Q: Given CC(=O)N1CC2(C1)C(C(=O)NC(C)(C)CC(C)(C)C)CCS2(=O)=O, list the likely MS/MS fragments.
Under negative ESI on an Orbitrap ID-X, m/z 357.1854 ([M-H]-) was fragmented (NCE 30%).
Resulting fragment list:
58.029(55) 63.962(100) 64.970(76) 120.045(18) 122.061(50) 138.092(73) 180.090(13) 232.170(22) 234.186(53) 291.207(52) 293.223(38) 357.185(13)
